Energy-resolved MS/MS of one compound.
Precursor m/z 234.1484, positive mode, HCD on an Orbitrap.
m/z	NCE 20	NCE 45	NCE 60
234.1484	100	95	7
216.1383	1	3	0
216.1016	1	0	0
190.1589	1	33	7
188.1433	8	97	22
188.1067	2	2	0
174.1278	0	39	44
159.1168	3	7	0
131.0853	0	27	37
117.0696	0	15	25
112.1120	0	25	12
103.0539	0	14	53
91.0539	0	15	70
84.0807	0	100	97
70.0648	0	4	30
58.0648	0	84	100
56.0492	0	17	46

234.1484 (C14H20NO2+) dominates at low energy and 58.0648 (C3H8N+) at high energy.
Q: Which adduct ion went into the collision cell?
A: [M+H]+
Q: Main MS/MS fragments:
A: 190.1589 C13H20N+; 188.1433 C13H18N+; 174.1278 C12H16N+; 131.0853 C10H11+; 117.0696 C9H9+; 112.1120 C7H14N+; 103.0539 C8H7+; 91.0539 C7H7+
Q: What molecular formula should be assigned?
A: C14H19NO2
Q: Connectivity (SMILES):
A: CCN1CCC(C(=O)O)(c2ccccc2)CC1
